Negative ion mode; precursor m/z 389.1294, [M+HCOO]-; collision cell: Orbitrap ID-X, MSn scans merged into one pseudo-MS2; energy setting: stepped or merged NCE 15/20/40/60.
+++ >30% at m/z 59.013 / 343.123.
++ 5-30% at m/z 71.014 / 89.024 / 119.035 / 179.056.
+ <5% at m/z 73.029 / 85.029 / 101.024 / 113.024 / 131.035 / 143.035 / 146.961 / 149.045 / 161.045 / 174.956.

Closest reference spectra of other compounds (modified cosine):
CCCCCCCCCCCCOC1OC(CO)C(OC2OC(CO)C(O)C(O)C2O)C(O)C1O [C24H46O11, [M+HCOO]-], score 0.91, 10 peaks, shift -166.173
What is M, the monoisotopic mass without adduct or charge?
344.1319
Formulas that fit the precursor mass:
C17H17F5N2 (0.0 ppm), C15H14F2N8 (+0.7 ppm), C12H24O11 (-1.9 ppm), C15H22FN2O4P (+3.1 ppm); 31 CHNOPSFCl formulas within 5 ppm
Chemical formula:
C12H24O11
Neutral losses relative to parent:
CH2O2 (formic acid from the adduct) to 343.123
Indicative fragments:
113.024 = hexuronic-acid or hexose ring fragment; 59.013 = acetate or sugar cross-ring ion
NPClassifier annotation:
Carbohydrates / Saccharides
Structural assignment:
OCC(O)C(O)C(OC1OC(CO)C(O)C(O)C1O)C(O)CO
